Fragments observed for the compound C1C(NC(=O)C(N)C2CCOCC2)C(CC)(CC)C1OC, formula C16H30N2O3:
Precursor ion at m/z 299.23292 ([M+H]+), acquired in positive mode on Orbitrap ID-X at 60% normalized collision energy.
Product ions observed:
{67.05389, 100} [C5H7+]
{97.06441, 88} [C6H9O+]
{109.10080, 33} [C8H13+]
{71.04880, 26} [C4H7O+]
{69.06953, 23} [C5H9+]
{114.09097, 21} [C6H12NO+]
{81.06949, 18} [C6H9+]
{79.05385, 17} [C6H7+]
{55.05401, 10} [C4H7+]
{41.03844, 10} [C3H5+]
{99.07999, 9} [C6H11O+]
{43.01767, 8} [C2H3O+]
{68.04913, 7} [C4H6N+]
{96.08040, 6} [C6H10N+]
